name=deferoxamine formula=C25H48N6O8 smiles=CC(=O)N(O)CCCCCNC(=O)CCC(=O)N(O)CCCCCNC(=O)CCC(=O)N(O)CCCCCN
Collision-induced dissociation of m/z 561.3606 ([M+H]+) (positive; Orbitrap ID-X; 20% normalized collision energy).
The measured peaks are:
Large (> 30 %) at m/z 561.3606 [C25H49N6O8+].
Medium (5–30 %) at m/z 201.1237 [C9H17N2O3+] / 243.1343 [C11H19N2O4+] / 319.2346 [C14H31N4O4+] / 443.2505 [C20H35N4O7+].
Small (≤ 5 %) at m/z 361.2449 [C16H33N4O5+] / 401.2400 [C18H33N4O6+].
